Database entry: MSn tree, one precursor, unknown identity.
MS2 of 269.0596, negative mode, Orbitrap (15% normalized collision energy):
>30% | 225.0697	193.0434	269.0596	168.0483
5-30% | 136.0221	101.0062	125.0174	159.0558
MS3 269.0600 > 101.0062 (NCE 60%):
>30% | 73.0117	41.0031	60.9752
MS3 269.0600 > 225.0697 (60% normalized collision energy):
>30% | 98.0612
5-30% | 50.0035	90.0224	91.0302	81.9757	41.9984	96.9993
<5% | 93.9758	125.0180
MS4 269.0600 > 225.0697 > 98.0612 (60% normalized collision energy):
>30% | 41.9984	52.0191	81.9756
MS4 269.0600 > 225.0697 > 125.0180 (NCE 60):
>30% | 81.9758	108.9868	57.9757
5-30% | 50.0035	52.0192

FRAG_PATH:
C11H13N2O4S- -(CO2)-> C10H13N2O2S- -(C5H5NOS)-> C5H8NO-
C11H13N2O4S- -(CO2)-> C10H13N2O2S- -(C5H8O2)-> C5H5N2S-
{"adduct": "[M-H]-", "formula": "C11H14N2O4S", "smiles": "COc1nscc1CN(C)C(=O)C1(C(=O)O)CC1"}
